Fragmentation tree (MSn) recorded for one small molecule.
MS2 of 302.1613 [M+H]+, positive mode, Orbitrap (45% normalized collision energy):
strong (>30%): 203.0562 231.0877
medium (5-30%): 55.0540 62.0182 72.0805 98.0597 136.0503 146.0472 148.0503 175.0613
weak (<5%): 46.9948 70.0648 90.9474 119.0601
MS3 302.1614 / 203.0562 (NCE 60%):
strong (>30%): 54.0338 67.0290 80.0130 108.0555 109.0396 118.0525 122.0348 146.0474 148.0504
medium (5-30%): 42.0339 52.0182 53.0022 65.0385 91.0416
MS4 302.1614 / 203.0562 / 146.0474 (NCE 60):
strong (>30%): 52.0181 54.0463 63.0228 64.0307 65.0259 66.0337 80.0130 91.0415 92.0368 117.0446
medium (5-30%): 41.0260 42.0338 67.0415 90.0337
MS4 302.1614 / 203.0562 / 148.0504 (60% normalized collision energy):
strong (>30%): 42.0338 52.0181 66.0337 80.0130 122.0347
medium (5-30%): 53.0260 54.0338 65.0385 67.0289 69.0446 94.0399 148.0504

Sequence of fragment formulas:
C15H20N5O2+, minus C6H13N gives C9H7N4O2+, minus CHN2O gives C8H6N2O+
C15H20N5O2+, minus C6H13N gives C9H7N4O2+, minus C2HNO gives C7H6N3O+
Formula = C15H19N5O2
Smiles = CCOc1ccc(-n2ncc(C(=O)N3CCCC3)c2C)nn1
